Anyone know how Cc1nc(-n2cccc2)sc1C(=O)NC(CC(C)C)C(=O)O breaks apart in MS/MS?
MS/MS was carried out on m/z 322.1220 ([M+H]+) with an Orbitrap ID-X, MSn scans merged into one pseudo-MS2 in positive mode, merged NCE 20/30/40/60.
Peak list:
S [30-100%]: 276.1163 [C14H18N3OS+], 191.0272 [C9H7N2OS+], 110.0058 [C5H4NS+], 322.1214 [C15H20N3O3S+], 163.0324 [C8H7N2S+], 70.9949, 122.0058. M [5-30%]: 44.9793, 104.0494, 119.0603, 93.0446, 86.0962 [C5H12N+], 165.0480 [C8H9N2S+], 206.0963. W [0-5%]: 73.0105, 82.9949 [C4H3S+].
